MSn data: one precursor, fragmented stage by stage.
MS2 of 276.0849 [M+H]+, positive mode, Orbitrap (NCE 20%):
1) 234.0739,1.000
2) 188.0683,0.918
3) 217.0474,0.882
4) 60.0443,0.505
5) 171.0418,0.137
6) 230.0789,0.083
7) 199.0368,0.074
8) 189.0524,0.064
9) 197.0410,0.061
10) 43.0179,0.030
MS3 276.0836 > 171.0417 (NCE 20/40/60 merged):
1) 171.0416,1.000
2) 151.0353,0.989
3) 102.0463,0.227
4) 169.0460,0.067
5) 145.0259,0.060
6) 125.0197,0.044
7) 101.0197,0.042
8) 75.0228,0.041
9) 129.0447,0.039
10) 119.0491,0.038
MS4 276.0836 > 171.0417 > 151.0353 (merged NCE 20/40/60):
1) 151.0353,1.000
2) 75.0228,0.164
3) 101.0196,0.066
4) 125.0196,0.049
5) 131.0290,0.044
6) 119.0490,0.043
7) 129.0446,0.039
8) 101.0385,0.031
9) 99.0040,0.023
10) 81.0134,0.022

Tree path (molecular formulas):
C12H13F3NO3+ -(C3H7NO3)-> C9H6F3+ -(FH)-> C9H5F2+
- Elemental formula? C12H12F3NO3
- SMILES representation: FC(F)(F)c1cccc(C(C)(NC(C)=O)C(=O)O)c1
